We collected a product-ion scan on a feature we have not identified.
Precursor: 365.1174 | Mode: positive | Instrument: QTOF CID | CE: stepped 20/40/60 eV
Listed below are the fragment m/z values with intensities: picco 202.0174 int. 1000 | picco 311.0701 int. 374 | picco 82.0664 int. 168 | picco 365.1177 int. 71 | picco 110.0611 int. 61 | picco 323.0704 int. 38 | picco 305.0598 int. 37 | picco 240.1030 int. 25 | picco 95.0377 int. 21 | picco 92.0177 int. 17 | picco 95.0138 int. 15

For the [M+H]+ case the neutral comes to 365.1174 - 1.0073 = 364.1101 Da.
Q: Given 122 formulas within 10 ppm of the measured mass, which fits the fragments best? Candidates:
C10H20N8O3S2 +0.4 ppm, 100%
C18H16N6OS -1.4 ppm, 100%
C17H20N2O5S +2.3 ppm, 100%
While C17H20N2O5S and C10H20N8O3S2 explain an equal share of the peaks, the assignment goes to C17H20N2O5S (+2.3 ppm, RDBE 9).
Main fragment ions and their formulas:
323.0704 C14H15N2O5S+, loss of C3H6
311.0701 C13H15N2O5S+, loss of C4H6
305.0598 C14H13N2O4S+, loss of C3H8O
202.0174 C7H8NO4S+, loss of C10H13NO
110.0611 C6H8NO+, loss of C11H13NO4S
82.0664 C5H8N+, loss of C12H13NO5S
Note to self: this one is CN(C)S(=O)(=O)c1cc(C(=O)Nc2ccccc2OCC2CC2)co1, C17H20N2O5S.
